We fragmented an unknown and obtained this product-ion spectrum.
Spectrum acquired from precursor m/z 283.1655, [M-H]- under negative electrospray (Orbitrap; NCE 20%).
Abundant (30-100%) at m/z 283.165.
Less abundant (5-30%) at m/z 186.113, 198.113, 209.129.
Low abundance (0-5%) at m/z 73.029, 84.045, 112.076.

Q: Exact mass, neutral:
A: 284.1736
Q: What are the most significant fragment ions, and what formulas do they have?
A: 209.129 C11H17N2O2-, 198.113 C10H16NO3-, 186.113 C9H16NO3-, 84.045 C4H6NO-
Q: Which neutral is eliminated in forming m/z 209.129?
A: C3H6O2
Q: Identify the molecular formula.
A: C14H24N2O4
Q: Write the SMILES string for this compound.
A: C(O)C(C)(O)CNC(=O)C1CCCN(C(=O)C2CC2)C1
